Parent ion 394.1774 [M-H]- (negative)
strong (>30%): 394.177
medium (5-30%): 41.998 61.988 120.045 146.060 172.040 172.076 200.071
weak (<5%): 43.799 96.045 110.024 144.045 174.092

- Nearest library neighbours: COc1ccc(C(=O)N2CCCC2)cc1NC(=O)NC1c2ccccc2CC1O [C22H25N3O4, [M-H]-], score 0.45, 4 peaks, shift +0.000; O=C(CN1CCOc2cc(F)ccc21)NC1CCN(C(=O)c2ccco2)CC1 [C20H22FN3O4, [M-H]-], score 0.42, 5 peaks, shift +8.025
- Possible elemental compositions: C22H25N3O4 (+0.4 ppm), C15H31ClN5O3P (-1.6 ppm), C19H26FN3O5 (-2.5 ppm); 44 CHNOPSFCl formulas within 5 ppm
- Molecular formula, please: C22H25N3O4
- Interpreted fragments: 200.071 C12H10NO2-; 172.040 C10H6NO2-; 146.060 C9H8NO-; 120.045 C7H6NO-; 41.998 CNO-
- DBE: 12
- Please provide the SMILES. O=C(NC1CCN(C(=O)c2ccoc2)CC1)C1CCCN1C(=O)c1ccccc1
- Which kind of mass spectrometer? Orbitrap ID-X
- Collision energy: stepped or merged NCE 20/45/60
